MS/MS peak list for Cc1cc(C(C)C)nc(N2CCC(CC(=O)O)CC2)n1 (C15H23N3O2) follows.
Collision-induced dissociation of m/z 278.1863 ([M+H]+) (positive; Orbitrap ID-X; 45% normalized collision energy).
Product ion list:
216.1494,100 <C13H18N3+>; 278.1863,23 <C15H24N3O2+>; 164.1182,18 <C9H14N3+>; 83.0490,14 <C5H7O+>; 260.1756,6 <C15H22N3O+>; 152.1181,4 <C8H14N3+>; 276.1707,3; 153.1021,3; 178.1339,3 <C10H16N3+>; 263.1626,3 <C14H21N3O2+>; 201.1260,3 <C12H15N3+>; 190.1338,2 <C11H16N3+>; 81.0698,2 <C6H9+>; 218.1653,2 <C13H20N3+>; 262.1549,2 <C14H20N3O2+>
